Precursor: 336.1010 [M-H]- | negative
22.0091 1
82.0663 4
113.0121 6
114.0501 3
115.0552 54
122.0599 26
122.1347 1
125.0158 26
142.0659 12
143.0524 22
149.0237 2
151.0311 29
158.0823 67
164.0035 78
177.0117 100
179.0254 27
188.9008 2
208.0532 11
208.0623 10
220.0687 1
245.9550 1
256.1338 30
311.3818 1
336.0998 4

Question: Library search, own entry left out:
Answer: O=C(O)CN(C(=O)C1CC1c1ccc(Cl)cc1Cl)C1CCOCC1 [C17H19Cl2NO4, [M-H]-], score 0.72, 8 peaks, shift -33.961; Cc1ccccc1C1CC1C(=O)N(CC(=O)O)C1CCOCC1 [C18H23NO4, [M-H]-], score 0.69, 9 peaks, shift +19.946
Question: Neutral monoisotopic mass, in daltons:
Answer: 337.1081
Question: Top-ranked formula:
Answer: C17H20ClNO4
Question: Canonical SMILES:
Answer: O=C(O)CN(C(=O)C1CC1c1ccccc1Cl)C1CCOCC1
Question: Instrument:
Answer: Bruker timsTOF Pro 2
Question: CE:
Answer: 40 eV
Question: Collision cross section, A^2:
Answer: 183.4
